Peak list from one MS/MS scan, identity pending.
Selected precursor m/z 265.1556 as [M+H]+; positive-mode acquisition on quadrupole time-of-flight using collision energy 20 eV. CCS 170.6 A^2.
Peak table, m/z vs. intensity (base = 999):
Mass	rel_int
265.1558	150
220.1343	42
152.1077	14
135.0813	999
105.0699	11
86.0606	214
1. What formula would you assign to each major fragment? 220.1343 C13H18NO2+, 135.0813 C9H11O+, 86.0606 C4H8NO+
2. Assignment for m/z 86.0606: C4H8NO+
3. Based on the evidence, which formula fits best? C14H20N2O3
4. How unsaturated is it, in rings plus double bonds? 6
5. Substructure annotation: amide, alcohol, methoxy, secondary amine, benzene ring, pyrrolidine
6. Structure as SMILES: COc1cc(CNC(=O)C2CC(O)CN2)ccc1C
